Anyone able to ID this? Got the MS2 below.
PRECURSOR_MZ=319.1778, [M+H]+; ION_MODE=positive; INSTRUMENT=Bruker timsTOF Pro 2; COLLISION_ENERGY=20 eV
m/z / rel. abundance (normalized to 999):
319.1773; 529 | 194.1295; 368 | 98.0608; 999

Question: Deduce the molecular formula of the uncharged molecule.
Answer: C16H22N4O3
Question: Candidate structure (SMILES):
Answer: CN1C(=O)CCC1C(=O)N1CCC(c2noc(C3CC3)n2)CC1
Question: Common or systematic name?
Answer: 5-[4-(5-cyclopropyl-1,2,4-oxadiazol-3-yl)piperidine-1-carbonyl]-1-methylpyrrolidin-2-one
